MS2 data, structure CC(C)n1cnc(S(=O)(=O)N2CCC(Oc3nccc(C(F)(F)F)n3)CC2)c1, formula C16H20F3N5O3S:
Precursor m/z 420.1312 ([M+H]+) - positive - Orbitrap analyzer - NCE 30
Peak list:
256.112=100 [C11H18N3O2S+] 214.065=3 202.065=41 [C7H12N3O2S+] 191.049=7 190.064=5 [C6H12N3O2S+] 160.018=3 [C4H6N3O2S+] 159.080=3 159.059=3 67.054=3 [C5H7+]
